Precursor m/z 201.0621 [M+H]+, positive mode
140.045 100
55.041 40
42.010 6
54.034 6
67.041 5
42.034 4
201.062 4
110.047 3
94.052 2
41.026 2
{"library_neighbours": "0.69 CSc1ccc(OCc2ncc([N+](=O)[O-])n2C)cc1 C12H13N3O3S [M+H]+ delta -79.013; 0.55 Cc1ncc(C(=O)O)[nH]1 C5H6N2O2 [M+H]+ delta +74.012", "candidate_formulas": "C6H14ClFN2S (-1.0 ppm), C6H8N4O4 (+1.3 ppm), C4H10F2N4OS (+2.4 ppm)", "formula": "C6H8N4O4", "class": "Azoles / Imidazoles", "smiles": "Cn1c([N+](=O)[O-])cnc1COC(N)=O", "name": "ronidazole", "instrument": "Orbitrap ID-X", "collision_energy": "NCE 15/20/60 merged"}
